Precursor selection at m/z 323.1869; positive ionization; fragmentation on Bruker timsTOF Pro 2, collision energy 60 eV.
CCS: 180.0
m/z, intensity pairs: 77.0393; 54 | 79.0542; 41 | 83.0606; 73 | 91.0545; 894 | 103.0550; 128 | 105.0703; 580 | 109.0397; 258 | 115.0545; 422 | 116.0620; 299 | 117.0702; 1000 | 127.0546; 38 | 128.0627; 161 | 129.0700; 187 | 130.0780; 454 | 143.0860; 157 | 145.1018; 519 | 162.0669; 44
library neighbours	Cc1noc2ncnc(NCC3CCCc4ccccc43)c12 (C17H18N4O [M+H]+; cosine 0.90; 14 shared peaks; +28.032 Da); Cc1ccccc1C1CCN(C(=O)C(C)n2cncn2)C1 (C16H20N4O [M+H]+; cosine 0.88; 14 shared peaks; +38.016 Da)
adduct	[M+H]+
formula	C19H22N4O
fragments	145.1018 C11H13+, 130.0780 C10H10+, 117.0702 C9H9+, 116.0620 C9H8+, 115.0545 C9H7+, 109.0397 C5H5N2O+, 105.0703 C8H9+, 91.0545 C7H7+
smiles	Cc1c(C(=O)NC2c3ccccc3CCC2C)cnn1CCC#N
